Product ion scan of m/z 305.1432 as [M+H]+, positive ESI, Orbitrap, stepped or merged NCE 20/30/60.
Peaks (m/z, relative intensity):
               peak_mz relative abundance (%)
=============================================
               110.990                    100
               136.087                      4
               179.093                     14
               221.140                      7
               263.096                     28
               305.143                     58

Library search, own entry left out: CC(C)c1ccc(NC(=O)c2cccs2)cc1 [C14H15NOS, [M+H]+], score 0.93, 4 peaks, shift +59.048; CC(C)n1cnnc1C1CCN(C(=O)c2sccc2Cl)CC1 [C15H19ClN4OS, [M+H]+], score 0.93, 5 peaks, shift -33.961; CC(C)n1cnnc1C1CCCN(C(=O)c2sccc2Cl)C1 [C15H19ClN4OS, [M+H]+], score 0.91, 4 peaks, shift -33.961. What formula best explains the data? C15H20N4OS. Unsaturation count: 8. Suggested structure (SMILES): CC(C)n1cnnc1C1CCN(C(=O)c2cccs2)CC1. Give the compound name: 4-[4-(PROPAN-2-YL)-4H-1,2,4-TRIAZOL-3-YL]-1-(THIOPHENE-2-CARBONYL)PIPERIDINE.
